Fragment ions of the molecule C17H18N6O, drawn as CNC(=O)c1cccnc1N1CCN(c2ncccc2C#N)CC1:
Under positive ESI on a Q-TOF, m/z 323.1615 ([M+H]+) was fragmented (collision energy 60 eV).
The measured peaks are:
ProductMz, intensity [%], Annotation
170.072, 66, C10H8N3+
155.061, 52, C10H7N2+
147.058, 81, C8H7N2O+
146.072, 100, C8H8N3+
144.059, 28, 
143.061, 30, C9H7N2+
119.061, 57, C7H7N2+
105.045, 34, C6H5N2+
103.029, 50, C6H3N2+
92.050, 40, 
78.034, 59, C5H4N+
CCS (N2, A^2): 178.1
